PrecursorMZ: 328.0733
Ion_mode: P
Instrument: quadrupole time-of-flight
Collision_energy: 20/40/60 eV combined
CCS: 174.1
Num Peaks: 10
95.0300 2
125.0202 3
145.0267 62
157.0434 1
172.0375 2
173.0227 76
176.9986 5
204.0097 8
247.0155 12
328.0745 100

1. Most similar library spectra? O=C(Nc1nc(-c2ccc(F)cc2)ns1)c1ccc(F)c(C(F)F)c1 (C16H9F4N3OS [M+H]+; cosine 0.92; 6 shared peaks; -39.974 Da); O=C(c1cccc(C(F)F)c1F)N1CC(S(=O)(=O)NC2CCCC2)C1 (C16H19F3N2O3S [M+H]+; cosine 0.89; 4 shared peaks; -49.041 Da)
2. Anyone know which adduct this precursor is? [M+H]+
3. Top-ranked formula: C14H12F3N3OS
4. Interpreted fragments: 145.0267 C7H4F3+, 125.0202 C7H3F2+
5. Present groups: amide, benzene ring, aryl fluoride
6. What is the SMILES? CC1(c2nsc(NC(=O)c3ccc(C(F)F)c(F)c3)n2)CC1
